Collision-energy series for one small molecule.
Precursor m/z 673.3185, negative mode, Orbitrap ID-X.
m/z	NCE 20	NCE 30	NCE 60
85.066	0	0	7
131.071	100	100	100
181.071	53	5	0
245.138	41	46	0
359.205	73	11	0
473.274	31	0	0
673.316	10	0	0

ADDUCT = [M+Cl]-
FRAGMENTS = 473.274 C24H41O9-, 359.205 C18H31O7-, 245.138 C12H21O5-, 181.071 C6H13O6-, 131.071 C6H11O3-
FORMULA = C30H54O14
SMILES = CCC(C)C(O)C(=O)OC(C(=O)OC(C(=O)OC(C(=O)OCC(O)C(O)C(O)C(O)CO)C(C)CC)C(C)CC)C(C)CC
